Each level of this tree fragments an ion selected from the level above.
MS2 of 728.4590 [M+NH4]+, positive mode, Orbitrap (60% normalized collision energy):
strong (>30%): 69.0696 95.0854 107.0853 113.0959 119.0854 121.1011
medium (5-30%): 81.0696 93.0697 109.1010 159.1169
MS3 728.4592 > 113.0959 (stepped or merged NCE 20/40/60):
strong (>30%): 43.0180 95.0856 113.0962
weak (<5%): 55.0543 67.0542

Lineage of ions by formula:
C38H66NO12+ -(C31H53NO11)-> C7H13O+
{"formula": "C38H62O12", "class": "Lipids and lipid-like molecules > Steroids and steroid derivatives > Steroidal glycosides", "smiles": "CC(=O)OC1CC2(C)C3CC=C4C(CC(OC5OC(CO)C(O)C(O)C5O)C(O)C4(C)C)C3(C)CCC2(C)C1C(C)(O)C(=O)CCC(C)(C)O"}
